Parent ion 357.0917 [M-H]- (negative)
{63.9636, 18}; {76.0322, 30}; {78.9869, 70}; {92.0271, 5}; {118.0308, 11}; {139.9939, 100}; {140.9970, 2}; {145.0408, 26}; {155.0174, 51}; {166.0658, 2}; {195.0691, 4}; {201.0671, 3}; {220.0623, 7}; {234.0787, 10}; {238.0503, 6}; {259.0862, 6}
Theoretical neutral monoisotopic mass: 358.0987. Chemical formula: C18H18N2O4S. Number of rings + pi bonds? 11. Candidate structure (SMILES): CS(=O)(=O)c1ccc(C(=O)Nc2ccccc2C(=O)NC2CC2)cc1. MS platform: Bruker timsTOF Pro 2. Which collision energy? 60 eV. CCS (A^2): 185.8.
